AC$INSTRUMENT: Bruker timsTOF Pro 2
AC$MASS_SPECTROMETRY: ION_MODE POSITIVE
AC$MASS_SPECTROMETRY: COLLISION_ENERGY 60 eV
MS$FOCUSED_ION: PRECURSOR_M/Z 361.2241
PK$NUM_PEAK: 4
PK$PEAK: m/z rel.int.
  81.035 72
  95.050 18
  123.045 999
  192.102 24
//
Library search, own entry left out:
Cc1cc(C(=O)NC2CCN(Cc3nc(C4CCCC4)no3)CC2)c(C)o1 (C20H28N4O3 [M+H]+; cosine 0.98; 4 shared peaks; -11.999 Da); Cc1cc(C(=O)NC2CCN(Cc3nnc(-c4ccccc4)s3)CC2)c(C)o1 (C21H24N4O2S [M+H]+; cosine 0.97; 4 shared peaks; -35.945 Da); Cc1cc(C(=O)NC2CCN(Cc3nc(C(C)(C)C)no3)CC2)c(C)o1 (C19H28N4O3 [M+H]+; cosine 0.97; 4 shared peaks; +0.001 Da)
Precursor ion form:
[M+H]+
Candidate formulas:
C19H28N4O3 (+1.9 ppm), C17H30F2N4S (+2.5 ppm), C14H29ClN8O (+4.3 ppm), C16H32N4O3S (-7.5 ppm); 29 CHNOPSFCl formulas within 10 ppm
What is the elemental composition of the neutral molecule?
C19H28N4O3
Resolved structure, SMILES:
CCCCc1noc(CN2CCC(NC(=O)c3cc(C)oc3C)CC2)n1
